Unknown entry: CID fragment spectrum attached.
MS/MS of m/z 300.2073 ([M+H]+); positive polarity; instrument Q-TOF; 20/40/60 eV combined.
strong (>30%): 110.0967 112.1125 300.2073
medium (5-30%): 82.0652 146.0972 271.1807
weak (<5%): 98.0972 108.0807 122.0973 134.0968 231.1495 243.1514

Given [M+H]+, one obtains M = 300.2073 - 1.0073 = 299.2000 Da.
Elemental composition C18H25N3O (+0.9 ppm, RDBE 8), picked from 10 formulas within 10 ppm.
Working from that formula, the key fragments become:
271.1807 C17H23N2O+, loss of CH3N
243.1514 C15H19N2O+, loss of C3H7N
146.0972 C10H12N+, loss of C8H14N2O
112.1125 C7H14N+, loss of C11H12N2O
110.0967 C7H12N+, loss of C11H14N2O
108.0807 C7H10N+, loss of C11H16N2O
82.0652 C5H8N+, loss of C13H18N2O
These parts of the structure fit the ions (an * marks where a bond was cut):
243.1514 *C(*)C1(NCC(=O)N2c3ccccc3CC2C)CC1
112.1125 *C1(C2CCNC2)CC1
110.0967 *C1(C2CCNC2)CC1
108.0807 *C1(C2CCNC2)CC1
So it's CC1Cc2ccccc2N1C(=O)CNC1(C2CCNC2)CC1, which fits C18H25N3O.
